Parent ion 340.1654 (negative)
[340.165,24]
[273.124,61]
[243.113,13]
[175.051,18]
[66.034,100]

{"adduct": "[M-H]-", "candidate_formulas": "C12H28N3O6P (+3.2 ppm), C17H22F3N3O (+3.5 ppm), C19H23N3O3 (-3.7 ppm); 22 CHNOPSFCl formulas within 5 ppm", "formula": "C19H23N3O3", "smiles": "c1ccc(NC(=O)CC2(n3cccc3)CCOCC2)cc1C(=O)NC", "instrument": "Orbitrap ID-X", "collision_energy": "NCE 30"}
